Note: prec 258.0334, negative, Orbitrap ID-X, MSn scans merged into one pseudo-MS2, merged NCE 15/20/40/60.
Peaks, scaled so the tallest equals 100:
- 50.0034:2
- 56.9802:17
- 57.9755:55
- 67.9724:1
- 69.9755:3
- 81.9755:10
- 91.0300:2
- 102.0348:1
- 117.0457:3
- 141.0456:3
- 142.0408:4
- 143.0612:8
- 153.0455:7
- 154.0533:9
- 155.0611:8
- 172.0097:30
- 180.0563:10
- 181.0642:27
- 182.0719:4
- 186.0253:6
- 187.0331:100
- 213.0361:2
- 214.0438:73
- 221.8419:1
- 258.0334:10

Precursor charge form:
[M-H]-
Formula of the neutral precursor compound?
C12H9N3O2S
Structure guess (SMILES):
O=C([O-])C[n+]1c(-c2cscn2)[nH]c2ccccc21
Putative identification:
[2-(1,3-thiazol-4-yl)-1H-benzimidazol-1-yl]acetic acid
